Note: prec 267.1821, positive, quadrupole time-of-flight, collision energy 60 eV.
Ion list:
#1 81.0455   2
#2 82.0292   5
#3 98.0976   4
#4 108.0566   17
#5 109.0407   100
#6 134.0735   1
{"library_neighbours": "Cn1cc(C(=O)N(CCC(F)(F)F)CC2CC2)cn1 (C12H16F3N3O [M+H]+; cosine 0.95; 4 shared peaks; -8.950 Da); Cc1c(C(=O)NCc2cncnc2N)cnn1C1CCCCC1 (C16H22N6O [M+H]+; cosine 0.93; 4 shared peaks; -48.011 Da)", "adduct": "[M+H]+", "candidate_formulas": "C13H22N4O2 (+2.1 ppm), C10H23FN4O3 (-2.2 ppm), C12H27ClN2O2 (-4.8 ppm), C12H26O6 (+7.1 ppm); 6 CHNOPSFCl formulas within 10 ppm", "formula": "C13H22N4O2", "fragments": "109.0407 C5H5N2O+, 108.0566 C5H6N3+, 98.0976 C6H12N+, 82.0292 C4H4NO+", "smiles": "Cn1cc(C(=O)NC(CO)CN2CCCCC2)cn1"}
